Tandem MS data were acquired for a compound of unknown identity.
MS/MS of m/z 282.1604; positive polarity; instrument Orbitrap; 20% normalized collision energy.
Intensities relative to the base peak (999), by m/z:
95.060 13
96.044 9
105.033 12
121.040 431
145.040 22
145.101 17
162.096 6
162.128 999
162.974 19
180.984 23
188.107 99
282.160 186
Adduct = [M+H]+
Formula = C17H19N3O
Smiles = O=C(Nc1ccncc1)N1CCCCC1c1ccccc1
